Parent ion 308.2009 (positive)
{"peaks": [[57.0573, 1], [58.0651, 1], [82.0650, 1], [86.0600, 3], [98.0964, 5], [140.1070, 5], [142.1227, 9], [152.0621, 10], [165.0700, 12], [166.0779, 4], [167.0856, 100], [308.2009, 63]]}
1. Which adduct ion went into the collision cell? [M+H]+
2. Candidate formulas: C21H25NO (0.0 ppm), C13H29N3O3S (+2.2 ppm), C16H25F4N (+4.3 ppm); 6 CHNOPSFCl formulas within 5 ppm
3. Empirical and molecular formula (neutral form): C21H25NO
4. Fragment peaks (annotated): 167.0856 C13H11+, 165.0700 C13H9+, 142.1227 C8H16NO+, 140.1070 C8H14NO+, 98.0964 C6H12N+
5. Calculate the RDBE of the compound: 10
6. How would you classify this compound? Benzenoids > Benzene and substituted derivatives > Diphenylmethanes
7. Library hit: benztropine
8. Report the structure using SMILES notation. CN1C2CCC1CC(OC(c1ccccc1)c1ccccc1)C2
9. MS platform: Orbitrap ID-X
10. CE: NCE 20/45/60 merged
